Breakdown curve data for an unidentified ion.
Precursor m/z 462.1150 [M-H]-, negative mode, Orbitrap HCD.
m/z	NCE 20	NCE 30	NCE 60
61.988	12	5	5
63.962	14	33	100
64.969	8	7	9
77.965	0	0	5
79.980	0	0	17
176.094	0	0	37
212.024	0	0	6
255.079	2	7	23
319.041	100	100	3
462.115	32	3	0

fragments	319.041 C11H15N2O5S2-
formula	C21H25N3O5S2
smiles	c1ccc2c(CCNS(=O)(=O)c3cc(N4CCCCS4(=O)=O)ccc3OC)c[nH]c2c1
